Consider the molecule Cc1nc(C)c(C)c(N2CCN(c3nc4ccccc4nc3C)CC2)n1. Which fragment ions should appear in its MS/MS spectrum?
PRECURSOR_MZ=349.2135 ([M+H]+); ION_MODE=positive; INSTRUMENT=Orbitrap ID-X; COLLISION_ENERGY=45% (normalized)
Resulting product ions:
+ up to 5%	123.091
++ 5 to 30%	137.107 / 186.102 / 349.213
+++ over 30%	164.118 / 212.118
